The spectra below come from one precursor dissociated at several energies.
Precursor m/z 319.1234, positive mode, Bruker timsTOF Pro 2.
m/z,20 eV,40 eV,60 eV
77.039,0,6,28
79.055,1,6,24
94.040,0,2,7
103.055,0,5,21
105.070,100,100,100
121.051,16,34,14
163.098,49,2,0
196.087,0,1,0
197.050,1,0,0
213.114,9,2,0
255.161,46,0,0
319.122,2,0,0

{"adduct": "[M+H]+", "formula": "C15H18N4O2S", "smiles": "Cc1cccc(CS(=O)(=O)Nc2nn(C(C)C)cc2C#N)c1"}
